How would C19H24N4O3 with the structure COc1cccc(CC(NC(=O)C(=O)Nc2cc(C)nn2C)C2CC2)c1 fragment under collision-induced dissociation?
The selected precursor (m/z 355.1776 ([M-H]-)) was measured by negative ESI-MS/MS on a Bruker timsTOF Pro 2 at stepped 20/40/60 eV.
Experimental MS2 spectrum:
(95.049,31)
(106.043,8)
(108.057,4)
(110.072,83)
(181.072,5)
(355.178,100)
